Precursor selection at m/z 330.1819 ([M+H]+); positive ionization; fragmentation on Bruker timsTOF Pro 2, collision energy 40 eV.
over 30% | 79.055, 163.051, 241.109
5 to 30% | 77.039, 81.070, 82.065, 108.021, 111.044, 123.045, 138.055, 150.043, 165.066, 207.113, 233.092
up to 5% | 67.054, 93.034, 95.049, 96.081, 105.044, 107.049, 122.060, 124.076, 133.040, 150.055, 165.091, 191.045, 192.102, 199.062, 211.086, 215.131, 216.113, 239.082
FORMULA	C18H23N3O3
GROUPS	methoxy, primary amine, benzene ring
SMILES	CCCOc1ccc(-c2noc(C3CC(N)C4CC34)n2)cc1OC
NAME	rac-(1R,2R,4S,5S)-4-[3-(3-methoxy-4-propoxyphenyl)-1,2,4-oxadiazol-5-yl]bicyclo[3.1.0]hexan-2-amine
